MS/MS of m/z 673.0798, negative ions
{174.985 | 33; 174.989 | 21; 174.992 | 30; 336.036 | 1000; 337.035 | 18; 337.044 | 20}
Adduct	[2M-H]-
Neutral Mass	337.0442
Formula	C15H15NO4S2
Instrument	Bruker timsTOF Pro 2
Collision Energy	20 eV
Ccs	234.2
